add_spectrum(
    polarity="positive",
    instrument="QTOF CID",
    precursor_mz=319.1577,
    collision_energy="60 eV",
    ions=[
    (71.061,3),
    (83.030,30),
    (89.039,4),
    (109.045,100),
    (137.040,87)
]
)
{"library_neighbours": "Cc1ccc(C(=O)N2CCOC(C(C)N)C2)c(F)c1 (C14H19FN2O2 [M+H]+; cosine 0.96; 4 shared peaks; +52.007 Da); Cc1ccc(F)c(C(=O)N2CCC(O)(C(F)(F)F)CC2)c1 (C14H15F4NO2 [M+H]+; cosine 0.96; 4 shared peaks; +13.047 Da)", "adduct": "[M+H]+", "formula": "C16H19FN4O2", "fragments": "137.040 C8H6FO+, 109.045 C7H6F+", "rdbe": "9", "smiles": "Cc1ccc(F)c(C(=O)N2CCCC2c2nc(N(C)C)no2)c1"}
